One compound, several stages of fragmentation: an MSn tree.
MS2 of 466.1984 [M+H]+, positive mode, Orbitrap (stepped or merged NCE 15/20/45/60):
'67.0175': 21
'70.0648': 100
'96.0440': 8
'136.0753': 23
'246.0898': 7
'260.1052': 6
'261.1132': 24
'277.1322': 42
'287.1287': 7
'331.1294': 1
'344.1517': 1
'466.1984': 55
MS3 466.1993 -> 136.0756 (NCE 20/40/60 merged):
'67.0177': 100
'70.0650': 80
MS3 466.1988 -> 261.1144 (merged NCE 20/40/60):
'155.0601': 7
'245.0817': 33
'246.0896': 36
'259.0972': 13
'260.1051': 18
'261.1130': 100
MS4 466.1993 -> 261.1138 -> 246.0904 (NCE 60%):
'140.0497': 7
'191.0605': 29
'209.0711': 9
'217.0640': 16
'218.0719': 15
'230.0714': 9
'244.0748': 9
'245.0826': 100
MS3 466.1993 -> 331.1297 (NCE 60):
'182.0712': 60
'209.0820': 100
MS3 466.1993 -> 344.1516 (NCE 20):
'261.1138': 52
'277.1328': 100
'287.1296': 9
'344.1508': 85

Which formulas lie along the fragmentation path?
C26H24N7O2+ -(C18H14N6O)-> C8H10NO+
C26H24N7O2+ -(C10H11N3O2)-> C16H13N4+ -(CH3)-> C15H10N4+
C26H24N7O2+ -(C8H9NO)-> C18H15N6O+
C26H24N7O2+ -(C6H6N2O)-> C20H18N5O+
Q: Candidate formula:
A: C26H23N7O2
Q: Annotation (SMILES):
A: CC#CC(=O)N1CCCC1c1nc(-c2ccc(C(=O)Nc3ccccn3)cc2)c2c(N)nccn12
Q: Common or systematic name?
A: Acalabrutinib
